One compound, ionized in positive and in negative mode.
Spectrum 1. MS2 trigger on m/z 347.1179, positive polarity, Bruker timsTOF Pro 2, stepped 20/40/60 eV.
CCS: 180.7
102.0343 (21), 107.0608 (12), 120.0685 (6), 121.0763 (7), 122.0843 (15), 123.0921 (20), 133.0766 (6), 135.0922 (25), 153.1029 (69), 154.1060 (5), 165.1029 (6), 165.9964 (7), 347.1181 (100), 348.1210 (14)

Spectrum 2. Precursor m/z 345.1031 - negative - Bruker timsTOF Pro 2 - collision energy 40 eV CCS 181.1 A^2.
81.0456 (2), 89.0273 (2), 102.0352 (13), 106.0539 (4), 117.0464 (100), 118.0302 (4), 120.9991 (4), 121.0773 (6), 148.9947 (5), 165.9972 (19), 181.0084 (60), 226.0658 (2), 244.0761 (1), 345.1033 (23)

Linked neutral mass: 346.1106 from 347.1179 as [M+H]+; 346.1104 from 345.1031 as [M-H]-
Q: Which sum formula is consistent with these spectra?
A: C16H18N4O3S
Q: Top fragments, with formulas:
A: from the [M-H]- precursor, 181.0084 C7H5N2O2S-, 165.9972 C7H4NO2S-, 121.0773 C7H9N2-, 117.0464 C7H5N2-, 102.0352 C7H4N-
Q: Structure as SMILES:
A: Cn1ccnc1C1OCCC1CNS(=O)(=O)c1cccc(C#N)c1
